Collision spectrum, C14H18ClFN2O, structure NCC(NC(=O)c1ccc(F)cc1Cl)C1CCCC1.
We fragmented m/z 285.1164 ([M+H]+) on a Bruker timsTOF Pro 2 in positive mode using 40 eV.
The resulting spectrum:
≤ 5 % | 174.0121 268.0910 156.0019
5–30 % | 128.9906 95.0861
> 30 % | 156.9857
